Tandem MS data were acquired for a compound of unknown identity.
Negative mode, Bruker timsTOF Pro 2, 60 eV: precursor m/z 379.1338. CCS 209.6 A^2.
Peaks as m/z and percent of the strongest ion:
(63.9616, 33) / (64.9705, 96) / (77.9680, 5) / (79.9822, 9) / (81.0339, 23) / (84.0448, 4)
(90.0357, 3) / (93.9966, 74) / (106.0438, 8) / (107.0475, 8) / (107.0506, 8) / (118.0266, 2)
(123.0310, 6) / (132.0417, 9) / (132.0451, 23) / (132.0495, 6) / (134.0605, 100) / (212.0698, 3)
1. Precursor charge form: [M-H]-
2. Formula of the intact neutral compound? C18H24N2O5S
3. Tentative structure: CCCOc1ccc(CNC(=O)c2cc(S(=O)(=O)NC)oc2C)c(C)c1
4. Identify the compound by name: 2-methyl-N-[(2-methyl-4-propoxyphenyl)methyl]-5-(methylsulfamoyl)furan-3-carboxamide
